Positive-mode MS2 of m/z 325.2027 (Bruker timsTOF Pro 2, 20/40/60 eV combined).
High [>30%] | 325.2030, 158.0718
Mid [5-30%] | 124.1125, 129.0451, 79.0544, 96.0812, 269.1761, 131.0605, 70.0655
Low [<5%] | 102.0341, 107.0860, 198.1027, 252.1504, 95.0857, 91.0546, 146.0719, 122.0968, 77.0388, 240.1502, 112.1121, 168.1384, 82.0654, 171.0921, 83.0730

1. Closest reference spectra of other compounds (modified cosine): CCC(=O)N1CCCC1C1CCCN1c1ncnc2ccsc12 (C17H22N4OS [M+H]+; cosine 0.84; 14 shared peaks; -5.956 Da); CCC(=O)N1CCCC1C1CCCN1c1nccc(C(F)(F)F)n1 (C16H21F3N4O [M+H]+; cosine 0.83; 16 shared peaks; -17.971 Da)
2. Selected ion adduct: [M+H]+
3. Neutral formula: C19H24N4O
4. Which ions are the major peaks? 269.1761 C16H21N4+; 158.0718 C9H8N3+; 131.0605 C8H7N2+; 129.0451 C8H5N2+; 124.1125 C8H14N+; 96.0812 C6H10N+; 79.0544 C6H7+; 70.0655 C4H8N+
5. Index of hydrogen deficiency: 10
6. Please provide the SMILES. CCC(=O)N1CCCC1C1CCCN1c1cnc2ccccc2n1
7. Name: 1-[1'-(quinoxalin-2-yl)-[2,2'-bipyrrolidin]-1-yl]propan-1-one
